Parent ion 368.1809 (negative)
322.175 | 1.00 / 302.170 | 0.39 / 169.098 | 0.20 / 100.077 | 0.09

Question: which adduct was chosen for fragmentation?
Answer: [M+HCOO]-
Question: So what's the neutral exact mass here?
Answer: 323.1821
Question: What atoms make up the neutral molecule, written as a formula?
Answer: C14H24F3N3O2
Question: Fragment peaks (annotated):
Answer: 322.175 C14H23F3N3O2-, 169.098 C8H13N2O2-, 100.077 C5H10NO-
Question: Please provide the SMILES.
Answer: CC(C)NC(=O)CC(C)NC(=O)N1CCCC(C(F)(F)F)C1
Question: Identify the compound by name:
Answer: N-(propan-2-yl)-3-{[3-(trifluoromethyl)piperidine-1-carbonyl]amino}butanamide
Question: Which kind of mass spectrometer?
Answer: Bruker timsTOF Pro 2
Question: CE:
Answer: stepped 20/40/60 eV
Question: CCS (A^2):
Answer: 180.4
